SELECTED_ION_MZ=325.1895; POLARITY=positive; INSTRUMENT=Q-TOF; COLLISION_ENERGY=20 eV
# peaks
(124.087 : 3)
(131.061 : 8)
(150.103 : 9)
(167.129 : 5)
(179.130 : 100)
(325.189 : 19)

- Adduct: [M+H]+
- What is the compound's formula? C16H20N8
- Determine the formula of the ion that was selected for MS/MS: C16H21N8+
- Annotated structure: CCc1nc2n(n1)CC(NCc1nnnn1-c1ccccc1)CC2
